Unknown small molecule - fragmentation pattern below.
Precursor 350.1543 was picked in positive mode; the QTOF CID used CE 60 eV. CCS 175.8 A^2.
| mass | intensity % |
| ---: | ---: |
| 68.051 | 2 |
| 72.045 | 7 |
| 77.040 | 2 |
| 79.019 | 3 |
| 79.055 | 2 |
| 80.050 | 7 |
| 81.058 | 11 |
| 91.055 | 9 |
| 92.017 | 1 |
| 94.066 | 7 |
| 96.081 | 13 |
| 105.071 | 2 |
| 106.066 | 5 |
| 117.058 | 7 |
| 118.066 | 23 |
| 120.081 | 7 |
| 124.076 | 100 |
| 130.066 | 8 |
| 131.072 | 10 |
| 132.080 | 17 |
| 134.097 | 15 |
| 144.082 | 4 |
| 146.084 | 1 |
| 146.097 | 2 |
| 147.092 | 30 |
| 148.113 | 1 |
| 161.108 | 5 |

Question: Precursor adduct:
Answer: [M+H]+
Question: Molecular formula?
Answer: C17H23N3O3S
Question: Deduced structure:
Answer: CN1CCN(Cc2ccc(S(=O)(=O)N(C)C)o2)Cc2ccccc21
